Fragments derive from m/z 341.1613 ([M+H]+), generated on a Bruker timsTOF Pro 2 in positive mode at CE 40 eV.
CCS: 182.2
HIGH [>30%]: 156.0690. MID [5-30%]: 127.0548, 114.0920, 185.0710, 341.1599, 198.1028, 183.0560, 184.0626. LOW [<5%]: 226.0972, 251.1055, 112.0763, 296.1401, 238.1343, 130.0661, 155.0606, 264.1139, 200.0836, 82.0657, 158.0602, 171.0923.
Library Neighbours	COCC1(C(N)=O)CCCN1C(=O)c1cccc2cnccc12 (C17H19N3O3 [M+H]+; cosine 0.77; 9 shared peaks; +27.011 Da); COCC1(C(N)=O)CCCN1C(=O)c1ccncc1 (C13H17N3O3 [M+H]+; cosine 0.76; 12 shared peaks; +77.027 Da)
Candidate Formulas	C9H22FN8O3P (+1.1 ppm), C13H23F3N4OS (-1.3 ppm), C18H20N4O3 (+1.4 ppm), C15H21FN4O4 (-1.9 ppm), C15H27ClF2N2S (-3.3 ppm); 52 CHNOPSFCl formulas within 10 ppm
Formula	C18H20N4O3
Fragments	185.0710 C11H9N2O+, 156.0690 C10H8N2+, 114.0920 C6H12NO+
Smiles	COCC1(C(N)=O)CCCN1C(=O)c1cnnc(-c2ccccc2)c1
